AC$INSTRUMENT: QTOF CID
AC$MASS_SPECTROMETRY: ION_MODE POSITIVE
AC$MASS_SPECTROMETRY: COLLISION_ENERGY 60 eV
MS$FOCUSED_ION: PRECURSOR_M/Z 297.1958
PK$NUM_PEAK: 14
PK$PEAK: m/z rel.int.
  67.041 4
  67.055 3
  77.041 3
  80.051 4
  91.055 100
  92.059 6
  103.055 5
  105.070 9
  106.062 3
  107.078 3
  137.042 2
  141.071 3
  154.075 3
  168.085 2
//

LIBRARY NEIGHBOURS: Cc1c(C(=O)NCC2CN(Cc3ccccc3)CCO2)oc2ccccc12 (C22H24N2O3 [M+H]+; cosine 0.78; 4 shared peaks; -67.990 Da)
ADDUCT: [M+H]+
NEUTRAL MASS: 296.1889
CANDIDATE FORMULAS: C19H24N2O (-1.1 ppm), C16H25FN2O2 (-5.0 ppm), C17H29O2P (-6.7 ppm), C12H29N2O4P (+6.9 ppm); 14 CHNOPSFCl formulas within 10 ppm
FORMULA: C19H24N2O
PRECURSOR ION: C19H25N2O+
SMILES: CC(C)C(c1ccccc1)N(C)CC(=O)Nc1ccccc1
